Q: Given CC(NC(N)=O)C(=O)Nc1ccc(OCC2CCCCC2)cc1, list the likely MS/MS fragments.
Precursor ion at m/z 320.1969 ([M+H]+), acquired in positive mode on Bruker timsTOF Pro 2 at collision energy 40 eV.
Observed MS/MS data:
87.056:22 109.053:5 110.061:25 115.051:5 121.065:2 136.076:8 164.071:7 206.155:100
